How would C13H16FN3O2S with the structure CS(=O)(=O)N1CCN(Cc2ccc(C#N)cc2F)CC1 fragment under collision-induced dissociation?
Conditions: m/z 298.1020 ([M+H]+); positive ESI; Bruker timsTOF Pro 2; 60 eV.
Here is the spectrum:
# m/z (Th);Abund;Ion
134.0406;100;C8H5FN+
107.0296;39;C7H4F+
108.0248;6;
177.0829;4;C10H10FN2+
161.0511;2;C9H6FN2+
Ion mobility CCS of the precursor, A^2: 168.1
